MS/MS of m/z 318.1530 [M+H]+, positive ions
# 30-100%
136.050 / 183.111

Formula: C13H18F3N5O
Fragments: 183.111 C7H14F3N2+; 136.050 C6H6N3O+
Smiles: Cc1nccc(NC(=O)N2CCCN(CC(F)(F)F)CC2)n1
Instrument: Orbitrap ID-X
Collision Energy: NCE 20%
